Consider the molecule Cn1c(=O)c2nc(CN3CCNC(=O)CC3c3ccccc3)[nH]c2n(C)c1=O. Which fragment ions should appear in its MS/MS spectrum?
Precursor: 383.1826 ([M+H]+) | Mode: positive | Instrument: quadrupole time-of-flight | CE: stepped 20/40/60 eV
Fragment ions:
m/z 81.046|2 = C4H5N2+, 86.061|26 = C4H8NO+, 103.055|13 = C8H7+, 106.066|6 = C7H8N+, 108.056|6, 131.050|30 = C9H7O+, 136.051|19, 174.092|64 = C11H12NO+, 191.118|100 = C11H15N2O+, 193.073|57 = C8H9N4O2+, 383.185|6 = C19H23N6O3+
